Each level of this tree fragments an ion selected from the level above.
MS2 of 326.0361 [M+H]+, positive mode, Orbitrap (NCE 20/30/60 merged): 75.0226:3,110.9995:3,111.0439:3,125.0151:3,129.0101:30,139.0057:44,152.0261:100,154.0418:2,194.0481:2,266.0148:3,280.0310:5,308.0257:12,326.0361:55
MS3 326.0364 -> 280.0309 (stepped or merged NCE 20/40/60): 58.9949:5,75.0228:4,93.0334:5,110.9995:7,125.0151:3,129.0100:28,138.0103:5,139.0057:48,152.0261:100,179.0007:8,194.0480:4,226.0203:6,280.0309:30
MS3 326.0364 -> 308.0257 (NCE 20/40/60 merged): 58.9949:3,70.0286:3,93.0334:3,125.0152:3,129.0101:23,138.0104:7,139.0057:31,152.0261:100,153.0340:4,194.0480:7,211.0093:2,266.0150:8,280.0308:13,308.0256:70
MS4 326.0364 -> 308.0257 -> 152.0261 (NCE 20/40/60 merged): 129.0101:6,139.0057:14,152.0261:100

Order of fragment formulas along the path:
C13H13ClN3O3S+ -(CH2O2)-> C12H11ClN3OS+
C13H13ClN3O3S+ -(H2O)-> C13H11ClN3O2S+ -(C5H4N2O2S)-> C8H7ClN+
{"formula": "C13H12ClN3O3S", "smiles": "CC(=NNC1=NC(=O)C(CC(=O)O)S1)c1ccc(Cl)cc1"}
